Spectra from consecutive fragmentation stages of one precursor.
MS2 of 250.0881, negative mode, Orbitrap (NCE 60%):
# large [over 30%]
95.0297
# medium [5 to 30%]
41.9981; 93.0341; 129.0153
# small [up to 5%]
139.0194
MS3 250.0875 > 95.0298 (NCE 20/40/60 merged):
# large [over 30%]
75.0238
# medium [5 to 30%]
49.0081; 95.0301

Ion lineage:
C13H13FNO3- -(C7H9NO3)-> C6H4F-
{"adduct": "[M-H]-", "formula": "C13H14FNO3", "smiles": "O=C(O)C1CCCN(C(=O)c2ccc(F)cc2)C1"}
